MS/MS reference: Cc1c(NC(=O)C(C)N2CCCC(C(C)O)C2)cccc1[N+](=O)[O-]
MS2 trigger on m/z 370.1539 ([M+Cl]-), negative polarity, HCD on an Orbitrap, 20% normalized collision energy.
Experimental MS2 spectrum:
44.9977/0.161; 69.0088/0.073; 334.1772/1.000 = C17H24N3O4-
